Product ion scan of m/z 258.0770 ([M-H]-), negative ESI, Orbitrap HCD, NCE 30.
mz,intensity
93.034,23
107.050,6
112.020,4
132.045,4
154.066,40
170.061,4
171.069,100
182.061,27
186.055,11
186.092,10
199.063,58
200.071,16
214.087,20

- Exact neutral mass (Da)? 259.0845
- Formula, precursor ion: C14H12NO4-
- What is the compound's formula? C14H13NO4
- What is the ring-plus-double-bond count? 9
- Which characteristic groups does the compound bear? carboxylic acid, methoxy, benzene ring, pyridine
- Propose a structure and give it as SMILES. COc1ccc(C)cc1-n1cc(C(=O)O)ccc1=O
